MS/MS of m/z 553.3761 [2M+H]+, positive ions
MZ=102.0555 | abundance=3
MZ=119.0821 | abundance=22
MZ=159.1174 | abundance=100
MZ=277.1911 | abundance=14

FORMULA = C16H24N2O2
PRECURSOR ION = C32H49N4O4+
FRAGMENTS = 277.1911 C16H25N2O2+, 159.1174 C12H15+, 119.0821 C4H11N2O2+
SMILES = CC(NC(=O)C(CN)OC)c1ccc2c(c1)CCCC2
INSTRUMENT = Bruker timsTOF Pro 2
COLLISION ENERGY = 40 eV
CCS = 228.9
